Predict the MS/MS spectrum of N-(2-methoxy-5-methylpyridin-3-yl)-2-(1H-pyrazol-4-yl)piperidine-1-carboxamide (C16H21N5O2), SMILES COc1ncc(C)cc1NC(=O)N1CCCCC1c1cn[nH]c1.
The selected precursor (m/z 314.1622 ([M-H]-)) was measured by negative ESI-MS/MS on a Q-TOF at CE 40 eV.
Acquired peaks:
176.083 21
150.103 12
137.072 6
122.048 100
119.060 5
106.054 7
